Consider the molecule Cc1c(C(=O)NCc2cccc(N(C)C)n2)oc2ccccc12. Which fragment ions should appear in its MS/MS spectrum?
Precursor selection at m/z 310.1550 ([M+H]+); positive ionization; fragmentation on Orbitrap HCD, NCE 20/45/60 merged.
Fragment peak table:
m/e | 94.0649 | 95.0727 | 103.0540 | 106.0649 | 120.0680 | 135.0916 | 153.1023 | 159.0440 | 176.1309 | 178.0978 | 267.1497 | 310.1552
Abundance | 30 | 8 | 16 | 31 | 5 | 43 | 7 | 44 | 3 | 4 | 3 | 100
annotation | C6H8N+ | - | C8H7+ | C7H8N+ | C7H8N2+ | C8H11N2+ | - | C10H7O2+ | - | C9H12N3O+ | - | C18H20N3O2+
